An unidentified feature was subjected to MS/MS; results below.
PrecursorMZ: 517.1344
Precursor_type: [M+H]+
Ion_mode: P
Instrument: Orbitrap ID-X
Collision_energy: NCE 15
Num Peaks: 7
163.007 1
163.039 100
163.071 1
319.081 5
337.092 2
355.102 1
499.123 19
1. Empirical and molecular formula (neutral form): C25H24O12
2. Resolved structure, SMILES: O(C(=O)C=Cc1ccc(O)c(O)c1)C1CC(O)(C(=O)O)CC(OC(=O)C=Cc2ccc(O)c(O)c2)C1O
3. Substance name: Dicaffeoylquinic acid
4. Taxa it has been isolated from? Ipomoea batatas, Solidago canadensis, Pyrus communis, Phagnalon rupestre and others
